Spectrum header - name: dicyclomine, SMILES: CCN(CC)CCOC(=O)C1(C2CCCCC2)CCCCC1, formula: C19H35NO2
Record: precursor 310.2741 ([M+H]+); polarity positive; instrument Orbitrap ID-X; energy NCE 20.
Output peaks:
310.2748=1.00 | 237.1855=0.23 | 165.1641=0.56 | 109.1012=0.20 | 100.1121=0.22 | 95.0855=0.09 | 83.0855=0.10 | 81.0699=0.03
